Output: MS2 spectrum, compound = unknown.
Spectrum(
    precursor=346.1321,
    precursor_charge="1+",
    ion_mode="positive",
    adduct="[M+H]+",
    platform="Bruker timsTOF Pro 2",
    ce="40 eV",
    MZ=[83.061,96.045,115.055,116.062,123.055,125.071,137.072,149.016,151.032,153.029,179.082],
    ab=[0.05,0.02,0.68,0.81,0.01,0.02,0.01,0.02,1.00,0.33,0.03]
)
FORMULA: C18H20ClN3O2
SMILES: C1CC1c1noc(CCCC(=O)N2CCC2c2ccc(Cl)cc2)n1
